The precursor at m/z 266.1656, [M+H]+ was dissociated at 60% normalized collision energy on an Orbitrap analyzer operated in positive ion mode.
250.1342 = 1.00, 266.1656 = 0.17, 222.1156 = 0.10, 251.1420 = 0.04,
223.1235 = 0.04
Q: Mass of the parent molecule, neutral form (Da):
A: 265.1579
Q: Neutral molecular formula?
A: C17H19N3
Q: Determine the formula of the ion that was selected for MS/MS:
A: C17H20N3+
Q: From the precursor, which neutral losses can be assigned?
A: CH3 (a methyl radical) to 251.1420
Q: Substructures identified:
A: aniline nitrogen; benzene ring; pyridine
Q: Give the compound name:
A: Acridine orange
Q: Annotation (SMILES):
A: CN(C)c1ccc2cc3ccc(N(C)C)cc3nc2c1
